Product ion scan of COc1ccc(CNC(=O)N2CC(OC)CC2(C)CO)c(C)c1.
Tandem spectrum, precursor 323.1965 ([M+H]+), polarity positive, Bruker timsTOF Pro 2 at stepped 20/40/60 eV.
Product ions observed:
mz = 77.0395; rel_int = 4
mz = 79.0552; rel_int = 6
mz = 91.0548; rel_int = 7
mz = 92.0621; rel_int = 3
mz = 96.0814; rel_int = 9
mz = 97.0653; rel_int = 3
mz = 103.0548; rel_int = 4
mz = 105.0705; rel_int = 5
mz = 135.0810; rel_int = 97
mz = 140.0712; rel_int = 5
mz = 146.1183; rel_int = 26
mz = 172.0979; rel_int = 100
mz = 201.1244; rel_int = 4
mz = 323.1979; rel_int = 3
Ion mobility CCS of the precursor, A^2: 182.1
